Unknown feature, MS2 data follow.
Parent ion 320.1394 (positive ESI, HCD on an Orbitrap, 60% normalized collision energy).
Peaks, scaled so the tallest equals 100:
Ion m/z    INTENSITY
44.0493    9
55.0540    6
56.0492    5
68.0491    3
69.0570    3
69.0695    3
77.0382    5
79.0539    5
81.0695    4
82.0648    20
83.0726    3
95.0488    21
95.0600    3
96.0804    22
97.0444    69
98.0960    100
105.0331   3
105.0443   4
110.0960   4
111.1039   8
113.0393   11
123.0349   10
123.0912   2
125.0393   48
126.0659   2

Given [M+H]+, one obtains M = 320.1394 - 1.0073 = 319.1321 Da.
5 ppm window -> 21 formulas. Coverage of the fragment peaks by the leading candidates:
C9H15F2N9O2 +1.4 ppm, 100%
C16H18FN3O3 -3.4 ppm, 100%
C14H17F4N3O +4.2 ppm, 100%
C12H14FN9O +5.0 ppm, 100%
Explained-intensity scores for C16H18FN3O3 and C9H15F2N9O2 are indistinguishable; the molecular formula is C16H18FN3O3 (-3.4 ppm, RDBE 9).
Going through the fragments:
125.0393 C7H6FO+, loss of C9H13N3O2
113.0393 C6H6FO+, loss of C10H13N3O2
98.0960 C6H12N+, loss of C10H7FN2O3
97.0444 C6H6F+, loss of C10H13N3O3
96.0804 C6H10N+, loss of C10H9FN2O3
95.0488 C6H7O+, loss of C10H12FN3O2
82.0648 C5H8N+, loss of C11H11FN2O3
Suggested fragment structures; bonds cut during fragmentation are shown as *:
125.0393 *COc1ccccc1F
113.0393 *Oc1ccccc1F
98.0960 *C1CCCCCN1*
97.0444 *c1ccccc1F
Our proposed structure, O=C(COc1ccccc1F)N1CCCCCC1c1ncon1, matches the formula C16H18FN3O3.
